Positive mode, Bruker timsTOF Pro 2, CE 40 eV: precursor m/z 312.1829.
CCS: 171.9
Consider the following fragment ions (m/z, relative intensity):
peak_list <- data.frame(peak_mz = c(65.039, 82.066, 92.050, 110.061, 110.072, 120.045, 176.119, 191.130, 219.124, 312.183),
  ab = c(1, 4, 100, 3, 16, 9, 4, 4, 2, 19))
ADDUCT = [M+H]+
FORMULA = C17H21N5O
SMILES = Cc1cccc(C(=O)N2CCC(c3nnc4n3CCC4)CC2)n1
